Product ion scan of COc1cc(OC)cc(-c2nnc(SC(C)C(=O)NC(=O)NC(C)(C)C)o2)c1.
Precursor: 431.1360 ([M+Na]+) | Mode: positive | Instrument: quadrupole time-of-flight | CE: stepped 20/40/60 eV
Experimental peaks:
strong (>30%): 358.047 [C14H13N3NaO5S+] 431.137 [C18H24N4NaO5S+]
medium (5-30%): 165.056 332.068 [C13H15N3NaO4S+] 360.047
weak (<5%): 233.093 315.042 [C13H12N2NaO4S+]
